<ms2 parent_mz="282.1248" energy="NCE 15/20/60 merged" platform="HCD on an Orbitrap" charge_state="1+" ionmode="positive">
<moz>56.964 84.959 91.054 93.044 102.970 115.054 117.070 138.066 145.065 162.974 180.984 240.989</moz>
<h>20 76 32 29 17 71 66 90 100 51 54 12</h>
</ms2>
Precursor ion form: [M+H-H2O]+. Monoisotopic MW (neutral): 299.1270. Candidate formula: C16H17N3O3. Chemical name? 2-benzyl-3-[(6-methylpyrimidin-4-yl)formamido]propanoic acid. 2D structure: Cc1cc(C(=O)NCC(Cc2ccccc2)C(=O)O)ncn1.
